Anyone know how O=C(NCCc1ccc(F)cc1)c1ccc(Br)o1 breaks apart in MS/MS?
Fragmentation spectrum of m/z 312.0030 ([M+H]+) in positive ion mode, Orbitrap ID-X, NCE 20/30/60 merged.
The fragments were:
95.0488 <0.06> 103.0538 <0.77>
123.0607 <1.00> 172.9239 <0.29>
312.0056 <0.43>
